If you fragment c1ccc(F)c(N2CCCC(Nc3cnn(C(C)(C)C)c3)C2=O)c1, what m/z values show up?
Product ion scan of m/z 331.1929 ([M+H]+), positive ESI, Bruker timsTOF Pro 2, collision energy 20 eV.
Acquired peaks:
peak_mz,Abund,annotation
136.0874,0.145,C7H10N3+
164.0877,0.832,C10H11FN+
192.1503,0.583,
247.1363,0.029,C13H16FN4+
257.1198,0.037,C14H14FN4+
275.1311,1.000,C14H16FN4O+
303.1994,0.080,C17H24FN4+
313.1830,0.079,C18H22FN4+
331.1934,0.731,C18H24FN4O+
